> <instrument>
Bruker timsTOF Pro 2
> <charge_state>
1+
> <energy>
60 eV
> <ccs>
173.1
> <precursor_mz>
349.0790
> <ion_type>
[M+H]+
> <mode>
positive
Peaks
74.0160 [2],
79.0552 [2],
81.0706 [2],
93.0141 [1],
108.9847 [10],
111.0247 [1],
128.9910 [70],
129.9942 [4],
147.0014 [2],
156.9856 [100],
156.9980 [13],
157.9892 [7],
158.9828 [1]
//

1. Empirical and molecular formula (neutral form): C14H18ClFN2O3S
2. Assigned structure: CS(=O)(=O)NC1CCCC1CNC(=O)c1ccc(F)cc1Cl
3. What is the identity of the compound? 2-chloro-4-fluoro-N-[(2-methanesulfonamidocyclopentyl)methyl]benzamide
